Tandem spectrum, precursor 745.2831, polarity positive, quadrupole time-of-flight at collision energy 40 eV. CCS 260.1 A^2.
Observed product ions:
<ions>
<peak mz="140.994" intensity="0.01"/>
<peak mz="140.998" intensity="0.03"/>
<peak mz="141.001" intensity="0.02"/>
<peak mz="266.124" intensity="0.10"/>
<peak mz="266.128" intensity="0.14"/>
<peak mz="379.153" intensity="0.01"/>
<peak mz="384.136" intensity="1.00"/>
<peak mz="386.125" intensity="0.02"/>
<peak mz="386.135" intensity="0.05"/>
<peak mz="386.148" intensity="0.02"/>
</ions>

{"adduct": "[2M+Na]+", "formula": "C18H23N3O3S", "rdbe": "9", "smiles": "Cc1cccc(CCC(=O)Nc2cc(C)nn2C2CCS(=O)(=O)C2)c1"}
